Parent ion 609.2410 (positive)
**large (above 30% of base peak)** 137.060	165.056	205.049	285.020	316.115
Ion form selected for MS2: [2M+Na]+. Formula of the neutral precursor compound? C15H19NO5. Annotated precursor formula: C30H38N2NaO10+. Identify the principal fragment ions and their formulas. 316.115 C15H19NNaO5+; 205.049 C11H9O4+; 165.056 C9H9O3+; 137.060 C8H9O2+. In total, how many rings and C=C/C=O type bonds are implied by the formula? 7. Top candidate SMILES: COc1ccc(C(=O)N2CCCCC2C(=O)O)c(OC)c1. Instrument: Bruker timsTOF Pro 2. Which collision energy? 60 eV. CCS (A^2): 239.1.
